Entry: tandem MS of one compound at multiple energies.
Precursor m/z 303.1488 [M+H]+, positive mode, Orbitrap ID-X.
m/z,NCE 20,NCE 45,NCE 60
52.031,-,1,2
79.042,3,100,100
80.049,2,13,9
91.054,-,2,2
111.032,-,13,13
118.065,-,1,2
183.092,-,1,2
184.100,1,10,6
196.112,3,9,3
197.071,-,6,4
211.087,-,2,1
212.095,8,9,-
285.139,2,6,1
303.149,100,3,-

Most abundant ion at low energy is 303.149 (C20H19N2O+); at high energy it is 79.042 (C5H5N+).
- Neutral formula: C20H18N2O
- Which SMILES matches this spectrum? Cc1ccc(N(Cc2ccccc2)C(=O)c2ccncc2)cc1
